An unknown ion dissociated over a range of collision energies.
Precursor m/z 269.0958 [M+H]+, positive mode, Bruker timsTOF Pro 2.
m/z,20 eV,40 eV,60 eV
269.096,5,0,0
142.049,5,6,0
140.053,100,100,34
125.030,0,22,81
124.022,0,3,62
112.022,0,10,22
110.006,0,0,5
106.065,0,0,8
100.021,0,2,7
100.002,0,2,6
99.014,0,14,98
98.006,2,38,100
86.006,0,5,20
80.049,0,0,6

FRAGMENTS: 140.053 C7H10NS+, 125.030 C6H7NS+, 124.022 C6H6NS+, 112.022 C5H6NS+, 86.006 C3H4NS+
FORMULA: C12H16N2O3S
SMILES: CCC(C)(NC(=O)C1CC1C(=O)O)c1nccs1
NAME: 2-{[2-(1,3-thiazol-2-yl)butan-2-yl]carbamoyl}cyclopropane-1-carboxylic acid
